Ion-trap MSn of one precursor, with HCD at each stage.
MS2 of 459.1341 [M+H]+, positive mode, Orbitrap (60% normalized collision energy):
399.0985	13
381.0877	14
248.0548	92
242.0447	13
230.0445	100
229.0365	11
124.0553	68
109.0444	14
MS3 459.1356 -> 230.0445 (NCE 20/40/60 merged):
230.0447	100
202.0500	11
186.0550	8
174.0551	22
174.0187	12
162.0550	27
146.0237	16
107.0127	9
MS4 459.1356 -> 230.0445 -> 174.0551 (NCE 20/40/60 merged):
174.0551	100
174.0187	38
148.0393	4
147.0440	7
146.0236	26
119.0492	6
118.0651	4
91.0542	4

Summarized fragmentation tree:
C26H20FN2O5+ -(C14H12FNO)-> C12H8NO4+ -(C2O2)-> C10H8NO2+
Question: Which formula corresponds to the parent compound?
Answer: C26H19FN2O5
Question: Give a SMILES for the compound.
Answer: O=C(Cn1cc(C(=O)c2ccccc2)c(=O)c2cc3c(cc21)OCCO3)Nc1ccc(F)cc1
